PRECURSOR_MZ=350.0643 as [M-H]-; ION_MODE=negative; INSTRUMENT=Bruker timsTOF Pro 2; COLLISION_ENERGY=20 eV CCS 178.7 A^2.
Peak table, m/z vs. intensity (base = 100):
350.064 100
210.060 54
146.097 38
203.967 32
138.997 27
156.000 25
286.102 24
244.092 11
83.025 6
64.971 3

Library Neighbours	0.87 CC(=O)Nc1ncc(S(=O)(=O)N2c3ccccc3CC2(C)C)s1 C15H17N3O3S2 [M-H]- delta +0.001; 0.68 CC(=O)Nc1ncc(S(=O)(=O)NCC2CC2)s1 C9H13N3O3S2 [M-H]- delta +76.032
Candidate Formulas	C8H19Cl2N5O6 (+1.0 ppm), C15H17N3O3S2 (+1.3 ppm), C11H23ClFNO4S2 (-7.2 ppm); 108 CHNOPSFCl formulas within 10 ppm
Formula	C15H17N3O3S2
Name	N-{5-[(5,6-dimethyl-2,3-dihydro-1H-indol-1-yl)sulfonyl]-1,3-thiazol-2-yl}acetamide
Smiles	CC(=O)Nc1ncc(S(=O)(=O)N2CCc3cc(C)c(C)cc32)s1
